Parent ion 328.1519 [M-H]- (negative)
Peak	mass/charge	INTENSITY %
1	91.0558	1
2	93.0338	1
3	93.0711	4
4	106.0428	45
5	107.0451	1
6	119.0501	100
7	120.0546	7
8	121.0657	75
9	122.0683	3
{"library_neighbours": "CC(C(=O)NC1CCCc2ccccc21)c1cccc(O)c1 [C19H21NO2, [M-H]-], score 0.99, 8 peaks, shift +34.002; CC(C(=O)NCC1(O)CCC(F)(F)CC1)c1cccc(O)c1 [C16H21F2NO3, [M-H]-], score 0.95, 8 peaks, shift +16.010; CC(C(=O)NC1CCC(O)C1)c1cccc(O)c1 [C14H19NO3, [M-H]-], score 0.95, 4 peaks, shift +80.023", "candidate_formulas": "C17H22F3NO2 (-3.3 ppm), C13H28ClNO6 (-4.1 ppm), C16H28NO2PS (+4.1 ppm); 37 CHNOPSFCl formulas within 10 ppm", "formula": "C17H22F3NO2", "fragments": "121.0657 C8H9O-, 119.0501 C8H7O-, 106.0428 C7H6O-, 93.0711 C7H9-", "smiles": "CC(C(=O)NCC1CCCC(C(F)(F)F)C1)c1cccc(O)c1", "name": "2-(3-hydroxyphenyl)-N-{[3-(trifluoromethyl)cyclohexyl]methyl}propanamide", "instrument": "Bruker timsTOF Pro 2", "collision_energy": "60 eV", "ccs": "174.2"}
